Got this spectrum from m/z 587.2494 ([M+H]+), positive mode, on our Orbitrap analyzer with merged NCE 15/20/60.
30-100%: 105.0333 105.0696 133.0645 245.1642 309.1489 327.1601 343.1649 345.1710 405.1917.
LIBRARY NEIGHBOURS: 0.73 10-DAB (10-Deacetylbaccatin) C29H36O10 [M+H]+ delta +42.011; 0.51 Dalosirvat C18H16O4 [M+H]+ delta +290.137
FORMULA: C31H38O11
FRAGMENTS: 345.1710 C20H25O5+; 327.1601 C20H23O4+; 105.0333 C7H5O+
